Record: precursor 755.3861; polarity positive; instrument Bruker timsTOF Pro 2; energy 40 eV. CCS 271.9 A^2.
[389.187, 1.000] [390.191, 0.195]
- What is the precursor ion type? [2M+Na]+
- Give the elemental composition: C19H30N2O3S
- Molecular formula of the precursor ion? C38H60N4NaO6S2+
